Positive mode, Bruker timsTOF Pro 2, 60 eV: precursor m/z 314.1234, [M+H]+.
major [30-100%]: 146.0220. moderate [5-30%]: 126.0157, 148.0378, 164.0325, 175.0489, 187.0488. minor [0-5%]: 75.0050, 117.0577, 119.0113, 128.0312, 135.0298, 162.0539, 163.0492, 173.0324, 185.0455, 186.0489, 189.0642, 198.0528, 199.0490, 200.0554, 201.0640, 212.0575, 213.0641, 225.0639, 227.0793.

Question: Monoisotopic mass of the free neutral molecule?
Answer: 313.1150
Question: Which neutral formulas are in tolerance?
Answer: C9H16N9O2P (-1.1 ppm), C13H14F3N5O (+3.4 ppm), C10H23N3O4S2 (+10.0 ppm); 37 CHNOPSFCl formulas within 10 ppm
Question: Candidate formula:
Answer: C13H14F3N5O
Question: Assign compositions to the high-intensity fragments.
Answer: 187.0488 C8H6F3N2+; 175.0489 C7H6F3N2+; 163.0492 C6H6F3N2+; 148.0378 C6H5F3N+; 146.0220 C6H3F3N+
Question: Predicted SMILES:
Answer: OC1(Cn2ccnn2)CCN(c2ccc(C(F)(F)F)cn2)C1
